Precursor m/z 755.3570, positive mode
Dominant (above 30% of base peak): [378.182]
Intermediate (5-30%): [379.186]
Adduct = [2M+H]+
Formula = C22H23N3O3
Precursor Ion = C44H47N6O6+
Fragments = 378.182 C22H24N3O3+
Instrument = Bruker timsTOF Pro 2
Collision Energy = stepped 20/40/60 eV
Ccs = 283.2
